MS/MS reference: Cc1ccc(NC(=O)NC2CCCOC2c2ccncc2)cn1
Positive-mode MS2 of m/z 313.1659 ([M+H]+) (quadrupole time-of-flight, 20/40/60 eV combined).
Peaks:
S (>30%) at m/z 162.0924 [C10H12NO+] / 134.0607 [C8H8NO+].
M (5-30%) at m/z 106.0655 [C7H8N+].
W (<5%) at m/z 313.1665 [C17H21N4O2+] / 152.0824 [C7H10N3O+].
